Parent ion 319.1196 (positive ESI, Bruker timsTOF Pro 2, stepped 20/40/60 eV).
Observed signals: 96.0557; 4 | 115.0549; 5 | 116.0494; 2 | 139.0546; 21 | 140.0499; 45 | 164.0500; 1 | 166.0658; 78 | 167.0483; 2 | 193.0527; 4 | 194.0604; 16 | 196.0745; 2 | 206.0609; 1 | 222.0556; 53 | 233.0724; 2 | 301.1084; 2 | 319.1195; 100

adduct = [M+H]+
formula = C18H14N4O2
smiles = Cn1cc(NC(=O)c2cccc(Oc3ccc(C#N)cc3)c2)cn1
